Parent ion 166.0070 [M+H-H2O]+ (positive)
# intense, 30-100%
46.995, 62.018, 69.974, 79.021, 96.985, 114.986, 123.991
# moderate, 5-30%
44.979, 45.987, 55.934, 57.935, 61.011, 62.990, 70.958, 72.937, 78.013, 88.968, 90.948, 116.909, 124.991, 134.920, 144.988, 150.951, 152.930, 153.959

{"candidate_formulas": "C6H5N3O2S (+0.2 ppm), C5H7ClFNO3 (+2.4 ppm), C4H7FNO4P (+3.4 ppm)", "formula": "C6H5N3O2S", "smiles": "Cc1nn2cc(C(=O)O)nc2s1", "instrument": "Orbitrap ID-X", "collision_energy": "stepped or merged NCE 20/45/60"}
